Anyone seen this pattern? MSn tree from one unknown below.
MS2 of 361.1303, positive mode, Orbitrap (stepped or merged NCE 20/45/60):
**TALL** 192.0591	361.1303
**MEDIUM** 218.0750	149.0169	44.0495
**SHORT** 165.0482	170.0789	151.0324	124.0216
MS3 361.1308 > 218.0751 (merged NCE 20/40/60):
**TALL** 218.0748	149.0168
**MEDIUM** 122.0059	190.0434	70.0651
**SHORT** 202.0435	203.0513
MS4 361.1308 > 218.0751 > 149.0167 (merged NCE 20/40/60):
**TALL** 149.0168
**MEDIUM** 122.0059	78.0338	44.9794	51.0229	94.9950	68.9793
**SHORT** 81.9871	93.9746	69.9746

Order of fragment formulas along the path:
C15H20F3N4OS+ -(C4H8F3NO)-> C11H12N3S+ -(C4H7N)-> C7H5N2S+
{"adduct": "[M+H]+", "formula": "C15H19F3N4OS", "smiles": "Cc1cc2c(N3CCN(CC(C)(O)C(F)(F)F)CC3)ncnc2s1"}
